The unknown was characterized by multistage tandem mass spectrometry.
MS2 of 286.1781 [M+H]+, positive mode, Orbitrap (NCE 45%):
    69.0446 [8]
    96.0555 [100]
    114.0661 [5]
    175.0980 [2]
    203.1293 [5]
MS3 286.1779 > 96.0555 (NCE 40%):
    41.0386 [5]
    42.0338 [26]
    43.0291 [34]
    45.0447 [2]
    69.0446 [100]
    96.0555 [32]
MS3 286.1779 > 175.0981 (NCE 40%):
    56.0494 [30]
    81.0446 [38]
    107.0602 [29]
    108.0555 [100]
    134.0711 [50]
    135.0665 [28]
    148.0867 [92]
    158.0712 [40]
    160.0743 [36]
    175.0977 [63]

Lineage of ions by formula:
C14H20N7+ -(C10H14N4)-> C4H6N3+
C14H20N7+ -(C5H9N3)-> C9H11N4+
formula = C14H19N7
smiles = Cn1ncc(CNc2nccn3nc(C(C)(C)C)cc23)n1
